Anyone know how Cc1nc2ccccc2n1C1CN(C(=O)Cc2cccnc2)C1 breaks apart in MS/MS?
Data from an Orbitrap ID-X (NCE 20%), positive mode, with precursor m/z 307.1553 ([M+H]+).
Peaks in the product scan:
strong (>30%): 307.1549 [C18H19N4O+]
medium (5-30%): 120.0442 [C7H6NO+]
weak (<5%): 133.0759 [C8H9N2+] 159.0916 [C10H11N2+]
